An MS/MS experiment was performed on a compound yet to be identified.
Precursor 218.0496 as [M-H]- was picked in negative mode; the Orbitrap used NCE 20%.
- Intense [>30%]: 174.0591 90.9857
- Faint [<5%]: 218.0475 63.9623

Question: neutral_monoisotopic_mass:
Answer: 219.0565
Question: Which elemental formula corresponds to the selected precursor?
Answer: C8H12NO4S-
Question: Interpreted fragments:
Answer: 174.0591 C7H12NO2S-; 90.9857 C2H3O2S-
Question: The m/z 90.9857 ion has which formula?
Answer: C2H3O2S-
Question: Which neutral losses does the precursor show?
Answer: CO2 (carbon dioxide) to 174.0591
Question: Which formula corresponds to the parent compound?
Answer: C8H13NO4S
Question: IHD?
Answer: 3
Question: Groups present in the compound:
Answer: carboxylic acid, sulfonamide, pyrrolidine
Question: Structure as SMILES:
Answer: CC12CCCN1S(=O)(=O)C(C(=O)O)C2
